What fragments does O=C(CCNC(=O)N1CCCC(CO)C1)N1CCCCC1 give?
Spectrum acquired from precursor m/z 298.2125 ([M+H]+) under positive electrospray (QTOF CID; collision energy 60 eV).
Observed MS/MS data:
86.0972	100
112.0762	65
140.1073	58
98.0973	41
116.1074	38
81.0707	33
79.0551	30
69.0706	26
CCS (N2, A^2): 173.9
